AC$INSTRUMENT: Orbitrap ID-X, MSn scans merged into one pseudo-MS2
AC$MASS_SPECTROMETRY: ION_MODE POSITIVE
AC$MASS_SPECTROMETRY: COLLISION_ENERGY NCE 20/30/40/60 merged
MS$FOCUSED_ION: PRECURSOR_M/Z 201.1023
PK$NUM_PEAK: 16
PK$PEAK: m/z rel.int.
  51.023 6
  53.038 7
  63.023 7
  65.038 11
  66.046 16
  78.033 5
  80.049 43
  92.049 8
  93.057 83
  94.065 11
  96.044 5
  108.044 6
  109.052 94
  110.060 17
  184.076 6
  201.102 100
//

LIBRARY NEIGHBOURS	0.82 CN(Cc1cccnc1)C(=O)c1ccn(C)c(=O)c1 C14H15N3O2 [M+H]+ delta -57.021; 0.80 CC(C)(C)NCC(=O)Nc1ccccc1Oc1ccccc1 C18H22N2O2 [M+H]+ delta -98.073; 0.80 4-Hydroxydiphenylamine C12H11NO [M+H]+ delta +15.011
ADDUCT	[M+H]+
NEUTRAL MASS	200.0950
FORMULA	C12H12N2O
FRAGMENTS	110.060 C6H8NO+, 109.052 C6H7NO+, 93.057 C6H7N+, 80.049 C5H6N+, 66.046 C5H6+
SMILES	Oc1ccccc1NCc1ccccn1
